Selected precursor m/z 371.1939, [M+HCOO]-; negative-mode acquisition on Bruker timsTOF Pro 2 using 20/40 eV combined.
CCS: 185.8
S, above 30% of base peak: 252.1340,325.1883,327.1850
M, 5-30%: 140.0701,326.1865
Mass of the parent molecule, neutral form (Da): 326.1954
Determine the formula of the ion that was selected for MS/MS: C16H27N4O6-
Exercise: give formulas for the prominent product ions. 325.1883 C15H25N4O4-
Annotation, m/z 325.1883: C15H25N4O4-
What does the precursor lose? CH2O2 (formic acid from the adduct) to 325.1883
Which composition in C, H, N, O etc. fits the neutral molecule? C15H26N4O4
Rings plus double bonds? 5
What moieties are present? amide, lactam, alcohol, tertiary amine, piperidine, piperazine
SMILES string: C1CCC(O)(CC(=O)NC)CN1C(=O)CN1CCN(C)C(=O)C1
